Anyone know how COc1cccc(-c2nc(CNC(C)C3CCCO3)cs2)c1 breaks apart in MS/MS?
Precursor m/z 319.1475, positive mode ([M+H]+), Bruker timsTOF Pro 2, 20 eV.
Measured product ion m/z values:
No.;Peak m/z;relative abundance
1;204.0482;1.000
2;319.1477;0.918
3;99.0806;0.066
4;206.0468;0.062
5;221.0750;0.030
6;114.0918;0.021
CCS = 178.4
